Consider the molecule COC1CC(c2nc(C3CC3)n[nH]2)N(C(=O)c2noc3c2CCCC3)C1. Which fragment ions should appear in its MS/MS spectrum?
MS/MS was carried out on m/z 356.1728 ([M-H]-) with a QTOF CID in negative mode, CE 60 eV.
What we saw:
strong (>30%): [120.0451 [C7H6NO-], 66.0339 [C4H4N-], 122.0583, 122.0618 [C7H8NO-]]
